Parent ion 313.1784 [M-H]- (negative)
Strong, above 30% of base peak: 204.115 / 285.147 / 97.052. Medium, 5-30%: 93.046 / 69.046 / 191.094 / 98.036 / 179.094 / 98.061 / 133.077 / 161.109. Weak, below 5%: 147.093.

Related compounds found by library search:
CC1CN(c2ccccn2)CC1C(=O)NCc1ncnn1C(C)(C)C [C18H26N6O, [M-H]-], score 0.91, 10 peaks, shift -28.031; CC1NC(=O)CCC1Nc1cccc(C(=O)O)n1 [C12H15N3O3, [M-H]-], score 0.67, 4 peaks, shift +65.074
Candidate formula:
C16H22N6O
Suggested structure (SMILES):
C(C)n1ncnc1CNC(=O)C1CN(c2ccccn2)CC1C
Best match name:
(3S,4S)-N-[(1-ethyl-1H-1,2,4-triazol-5-yl)methyl]-4-methyl-1-(pyridin-2-yl)pyrrolidine-3-carboxamide
Which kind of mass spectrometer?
Bruker timsTOF Pro 2
Which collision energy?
40 eV
Collision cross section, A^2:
179.8
